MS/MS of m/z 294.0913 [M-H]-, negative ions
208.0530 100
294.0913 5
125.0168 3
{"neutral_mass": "295.0975", "formula": "C15H18ClNO3", "fragments": "208.0530 C11H11ClNO-", "name": "3-[1-(3-chloro-4-methylphenyl)-N-cyclopropylformamido]-2-methylpropanoic acid", "smiles": "Cc1ccc(C(=O)N(CC(C)C(=O)O)C2CC2)cc1Cl", "instrument": "Bruker timsTOF Pro 2", "collision_energy": "20 eV", "ccs": "181.6"}
